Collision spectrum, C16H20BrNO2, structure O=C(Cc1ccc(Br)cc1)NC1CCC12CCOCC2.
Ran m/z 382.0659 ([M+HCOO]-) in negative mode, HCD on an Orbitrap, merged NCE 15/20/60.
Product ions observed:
44.9977 100
78.9181 11
336.0597 9
184.0165 3
168.9650 3
